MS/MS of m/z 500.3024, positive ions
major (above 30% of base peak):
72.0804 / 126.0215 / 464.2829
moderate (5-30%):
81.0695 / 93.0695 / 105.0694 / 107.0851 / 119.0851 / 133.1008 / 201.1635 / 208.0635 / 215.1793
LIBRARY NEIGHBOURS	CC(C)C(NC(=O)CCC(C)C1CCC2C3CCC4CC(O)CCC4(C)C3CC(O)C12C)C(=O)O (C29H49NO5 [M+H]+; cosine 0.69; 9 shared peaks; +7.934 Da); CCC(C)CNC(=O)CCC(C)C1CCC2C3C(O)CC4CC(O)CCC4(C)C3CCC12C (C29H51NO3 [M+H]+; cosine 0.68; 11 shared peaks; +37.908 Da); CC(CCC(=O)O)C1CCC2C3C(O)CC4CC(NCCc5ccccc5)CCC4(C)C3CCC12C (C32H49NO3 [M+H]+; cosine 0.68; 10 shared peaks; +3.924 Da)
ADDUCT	[M+H]+
NEUTRAL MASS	499.2968
FORMULA	C26H45NO6S
FRAGMENTS	464.2829 C26H42NO4S+, 126.0215 C2H8NO3S+, 72.0804 C4H10N+
NEUTRAL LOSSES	H4O2 (two waters) to 464.2829
RDBE	5
SMILES	CC(CCC(=O)NCCS(=O)(=O)O)C1CCC2C3C(O)CC4CC(O)CCC4(C)C3CCC12C
INSTRUMENT	Orbitrap ID-X
COLLISION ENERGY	NCE 20/30/60 merged
